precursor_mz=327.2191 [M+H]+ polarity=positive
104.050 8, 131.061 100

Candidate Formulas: C18H31ClN2O (-2.0 ppm), C19H26N4O (+3.6 ppm), C11H30N6O3S (+5.6 ppm); 18 CHNOPSFCl formulas within 10 ppm
Formula: C19H26N4O
Precursor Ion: C19H27N4O+
Fragments: 131.061 C8H7N2+; 104.050 C7H6N+
Rdbe: 9
Groups: amide, secondary amine, pyridine, piperidine, pyrazole
Smiles: O=C(C1CCC(NCc2cnn3ccccc23)C1)N1CCCCC1
Instrument: Bruker timsTOF Pro 2
Collision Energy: 40 eV
Ccs: 183.5
